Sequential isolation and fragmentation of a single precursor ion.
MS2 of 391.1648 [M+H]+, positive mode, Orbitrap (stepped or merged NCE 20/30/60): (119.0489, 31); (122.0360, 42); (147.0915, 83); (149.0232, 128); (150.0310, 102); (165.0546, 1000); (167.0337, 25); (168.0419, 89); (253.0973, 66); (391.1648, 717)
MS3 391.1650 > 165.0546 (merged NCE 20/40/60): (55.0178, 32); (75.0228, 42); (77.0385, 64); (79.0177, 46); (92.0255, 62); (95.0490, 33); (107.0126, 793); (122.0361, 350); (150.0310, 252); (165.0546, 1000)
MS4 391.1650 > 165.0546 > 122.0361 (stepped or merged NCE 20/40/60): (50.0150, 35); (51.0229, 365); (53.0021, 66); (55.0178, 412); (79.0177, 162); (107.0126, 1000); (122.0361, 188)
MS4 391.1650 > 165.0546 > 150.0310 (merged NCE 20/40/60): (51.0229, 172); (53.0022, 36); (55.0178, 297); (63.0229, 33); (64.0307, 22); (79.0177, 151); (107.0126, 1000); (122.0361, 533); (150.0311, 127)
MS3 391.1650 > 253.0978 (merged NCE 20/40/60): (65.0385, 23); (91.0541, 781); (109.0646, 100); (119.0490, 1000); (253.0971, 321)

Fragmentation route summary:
C23H23N2O4+ -(C14H14N2O)-> C9H9O3+ -(C2H3O)-> C7H6O2+
C23H23N2O4+ -(C14H14N2O)-> C9H9O3+ -(CH3)-> C8H6O3+
C23H23N2O4+ -(C8H10O2)-> C15H13N2O2+
{"formula": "C23H22N2O4", "smiles": "COc1cccc(OC)c1C(=O)Nc1cccc(NC(=O)c2ccccc2C)c1"}
